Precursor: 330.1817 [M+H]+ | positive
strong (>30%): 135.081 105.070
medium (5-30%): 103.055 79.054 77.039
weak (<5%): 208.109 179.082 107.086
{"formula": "C18H23N3O3", "precursor_ion": "C18H24N3O3+", "fragments": "135.081 C9H11O+, 105.070 C8H9+, 79.054 C6H7+", "groups": "amide, methoxy, benzene ring, pyrimidine", "smiles": "COc1cc(C)ccc1CNC(=O)c1c(C)nc(C(C)C)[nH]c1=O", "instrument": "Bruker timsTOF Pro 2", "collision_energy": "20/40/60 eV combined", "ccs": "185.9"}
